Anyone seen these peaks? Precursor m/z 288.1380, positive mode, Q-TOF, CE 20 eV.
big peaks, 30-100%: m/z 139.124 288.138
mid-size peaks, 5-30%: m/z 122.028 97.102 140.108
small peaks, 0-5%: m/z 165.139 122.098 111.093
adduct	[M+H]+
candidate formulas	C12H21N3O3S (+1.3 ppm), C9H20ClF2N5O (-6.0 ppm), C10H18FN7S (-7.4 ppm), C12H21F4NS (-8.2 ppm), C12H18FN3O4 (+9.0 ppm); 28 CHNOPSFCl formulas within 10 ppm
formula	C12H21N3O3S
fragments	139.124 C8H15N2+, 122.028 C3H8NO2S+, 97.102 C7H13+
rdbe	4
smiles	CC(NS(C)(=O)=O)c1nc(C(C)(C)C2CCC2)no1
